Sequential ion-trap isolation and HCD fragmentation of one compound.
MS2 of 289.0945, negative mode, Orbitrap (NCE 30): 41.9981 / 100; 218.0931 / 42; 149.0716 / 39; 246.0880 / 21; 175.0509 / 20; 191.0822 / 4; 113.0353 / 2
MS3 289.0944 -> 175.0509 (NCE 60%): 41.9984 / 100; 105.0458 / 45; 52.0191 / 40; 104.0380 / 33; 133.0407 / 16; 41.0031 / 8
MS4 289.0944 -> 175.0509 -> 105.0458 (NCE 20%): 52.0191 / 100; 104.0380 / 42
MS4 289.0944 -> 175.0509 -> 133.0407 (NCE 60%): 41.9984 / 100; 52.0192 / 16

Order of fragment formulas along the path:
C13H13N4O4- -(C4H6N2O2)-> C9H7N2O2- -(C3H2O2)-> C6H5N2-
C13H13N4O4- -(C4H6N2O2)-> C9H7N2O2- -(C2H2O)-> C7H5N2O-
- How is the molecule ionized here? [M-H]-
- Which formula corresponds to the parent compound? C13H14N4O4
- Resolved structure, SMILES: C(C(=O)Nc1ccc(NC(C)=O)cc1)N1CC(=O)NC1=O
